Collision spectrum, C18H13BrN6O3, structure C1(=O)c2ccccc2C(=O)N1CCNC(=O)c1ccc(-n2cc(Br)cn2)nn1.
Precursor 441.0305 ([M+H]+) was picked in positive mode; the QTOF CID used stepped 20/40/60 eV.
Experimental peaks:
tall, 30-100%: [174.056 [C10H8NO2+] / 293.999 / 441.031]
medium, 5-30%: [130.031 [C8H4NO+] / 147.045 / 171.951 / 249.973 / 250.957]
CCS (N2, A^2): 198.6
